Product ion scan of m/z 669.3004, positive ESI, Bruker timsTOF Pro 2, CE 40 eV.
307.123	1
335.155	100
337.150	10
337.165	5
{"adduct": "[2M+H]+", "formula": "C16H22N4O2S"}
